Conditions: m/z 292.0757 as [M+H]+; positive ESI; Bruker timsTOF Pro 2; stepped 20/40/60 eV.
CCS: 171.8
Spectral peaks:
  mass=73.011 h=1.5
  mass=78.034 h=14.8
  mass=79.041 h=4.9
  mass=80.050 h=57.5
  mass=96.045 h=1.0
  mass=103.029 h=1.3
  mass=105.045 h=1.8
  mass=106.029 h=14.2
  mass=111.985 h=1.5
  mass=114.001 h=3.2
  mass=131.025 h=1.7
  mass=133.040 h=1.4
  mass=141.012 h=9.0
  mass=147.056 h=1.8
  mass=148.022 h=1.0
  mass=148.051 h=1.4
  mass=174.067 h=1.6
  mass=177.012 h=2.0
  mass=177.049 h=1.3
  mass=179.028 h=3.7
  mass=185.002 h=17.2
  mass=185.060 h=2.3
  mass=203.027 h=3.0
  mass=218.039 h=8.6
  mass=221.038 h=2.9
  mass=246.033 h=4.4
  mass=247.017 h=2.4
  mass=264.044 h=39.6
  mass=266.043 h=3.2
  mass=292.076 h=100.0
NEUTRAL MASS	291.0678
PRECURSOR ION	C13H14N3O3S+
FRAGMENTS	264.044 C11H10N3O3S+, 185.002 C6H5N2O3S+, 80.050 C5H6N+
NEUTRAL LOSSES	C2H4 (ethylene) to 264.044
FORMULA	C13H13N3O3S
RDBE	9
GROUPS	ester; amide; pyridine; thiazole
SMILES	CCOC(=O)c1sc(NC(=O)c2cccnc2)nc1C
